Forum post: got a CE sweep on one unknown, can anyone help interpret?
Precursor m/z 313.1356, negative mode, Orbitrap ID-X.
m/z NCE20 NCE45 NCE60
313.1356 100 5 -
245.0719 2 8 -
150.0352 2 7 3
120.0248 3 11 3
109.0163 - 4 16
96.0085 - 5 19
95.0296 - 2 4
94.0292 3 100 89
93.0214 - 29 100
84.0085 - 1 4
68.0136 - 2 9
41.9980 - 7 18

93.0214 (C5H3NO-) becomes the base peak at high energy, while 313.1356 (C18H18FN2O2-) holds that role at low energy.
adduct: [M-H]-
fragments: 94.0292 C5H4NO-, 93.0214 C5H3NO-, 41.9980 CNO-
formula: C18H19FN2O2
smiles: n1ccc(C(=O)NCc2ccc(F)cc2)cc1OC1CCCC1
name: 2-(cyclopentyloxy)-N-(4-fluorobenzyl)isonicotinamide
